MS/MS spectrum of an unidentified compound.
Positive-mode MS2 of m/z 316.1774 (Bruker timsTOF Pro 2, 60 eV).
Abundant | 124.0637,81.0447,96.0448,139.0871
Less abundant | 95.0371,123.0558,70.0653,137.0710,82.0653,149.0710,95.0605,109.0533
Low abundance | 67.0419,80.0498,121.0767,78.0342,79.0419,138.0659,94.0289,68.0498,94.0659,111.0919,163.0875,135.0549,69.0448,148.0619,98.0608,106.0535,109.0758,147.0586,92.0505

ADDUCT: [M+H]+
FORMULA: C16H21N5O2
SMILES: CN(C)c1ncccc1OC1CCN(C(=O)Cn2cccn2)C1
